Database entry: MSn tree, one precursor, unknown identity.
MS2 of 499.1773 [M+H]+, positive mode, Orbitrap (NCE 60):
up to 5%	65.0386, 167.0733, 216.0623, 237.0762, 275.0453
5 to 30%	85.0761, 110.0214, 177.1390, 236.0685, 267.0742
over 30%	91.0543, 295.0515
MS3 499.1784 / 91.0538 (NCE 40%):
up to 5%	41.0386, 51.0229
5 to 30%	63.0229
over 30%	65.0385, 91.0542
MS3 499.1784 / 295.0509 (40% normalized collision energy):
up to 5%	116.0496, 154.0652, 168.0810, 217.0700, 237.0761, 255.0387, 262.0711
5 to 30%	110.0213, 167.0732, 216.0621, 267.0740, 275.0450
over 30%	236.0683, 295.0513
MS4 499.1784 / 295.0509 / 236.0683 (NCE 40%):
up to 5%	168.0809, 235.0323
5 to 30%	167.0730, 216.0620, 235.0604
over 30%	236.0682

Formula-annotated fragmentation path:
C26H26F3N4OS+, minus C19H19F3N4OS gives C7H7+
C26H26F3N4OS+, minus C12H16N2O gives C14H10F3N2S+, minus CHNS gives C13H9F3N+
1. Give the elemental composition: C26H25F3N4OS
2. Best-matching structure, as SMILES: O=C(CSc1nc2c(c(C(F)(F)F)n1)CCc1ccccc1-2)N1CCN(Cc2ccccc2)CC1
